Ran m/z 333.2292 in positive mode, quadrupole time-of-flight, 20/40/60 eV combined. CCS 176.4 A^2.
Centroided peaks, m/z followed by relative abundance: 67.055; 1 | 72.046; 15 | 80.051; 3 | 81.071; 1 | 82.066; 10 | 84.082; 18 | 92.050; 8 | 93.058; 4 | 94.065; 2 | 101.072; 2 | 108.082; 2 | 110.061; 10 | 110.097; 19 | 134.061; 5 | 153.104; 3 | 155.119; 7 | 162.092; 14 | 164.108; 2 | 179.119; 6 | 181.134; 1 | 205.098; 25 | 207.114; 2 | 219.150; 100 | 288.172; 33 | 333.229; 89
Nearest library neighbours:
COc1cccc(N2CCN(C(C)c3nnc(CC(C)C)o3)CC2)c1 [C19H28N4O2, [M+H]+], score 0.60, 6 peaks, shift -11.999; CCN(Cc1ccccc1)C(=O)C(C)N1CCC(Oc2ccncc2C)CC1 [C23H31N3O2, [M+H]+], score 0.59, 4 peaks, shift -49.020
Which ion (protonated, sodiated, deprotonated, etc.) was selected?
[M+H]+
Which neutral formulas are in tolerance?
C15H29FN4O3 (-1.3 ppm), C18H28N4O2 (+2.1 ppm), C13H29ClN8 (+4.7 ppm), C13H26F2N8 (-8.8 ppm), C15H29F5N2 (-9.5 ppm); 14 CHNOPSFCl formulas within 10 ppm
What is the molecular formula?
C18H28N4O2
Which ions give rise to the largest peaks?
288.172 C16H22N3O2+; 219.150 C13H19N2O+; 110.097 C7H12N+
Predicted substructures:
secondary amine; urea; pyridine; piperidine
Putative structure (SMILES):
CN(C)C(=O)N1CCC(NC2CCCOC2c2ccncc2)CC1
